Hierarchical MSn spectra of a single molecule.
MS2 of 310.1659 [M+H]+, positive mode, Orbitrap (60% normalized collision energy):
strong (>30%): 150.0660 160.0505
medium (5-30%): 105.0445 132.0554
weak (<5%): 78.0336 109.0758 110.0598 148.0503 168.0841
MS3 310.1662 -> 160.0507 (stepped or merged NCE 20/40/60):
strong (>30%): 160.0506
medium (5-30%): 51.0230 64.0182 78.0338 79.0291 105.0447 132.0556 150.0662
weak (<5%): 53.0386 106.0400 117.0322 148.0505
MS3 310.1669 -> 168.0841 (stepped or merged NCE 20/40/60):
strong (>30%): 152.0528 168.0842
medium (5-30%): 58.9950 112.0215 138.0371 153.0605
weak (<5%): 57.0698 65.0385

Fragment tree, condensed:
C17H20N5O+ -(C9H14N2)-> C8H6N3O+
1. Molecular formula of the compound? C17H19N5O
2. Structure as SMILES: Cc1[nH]nc2ncc(C(=O)N(Cc3ccccn3)C(C)C)cc12
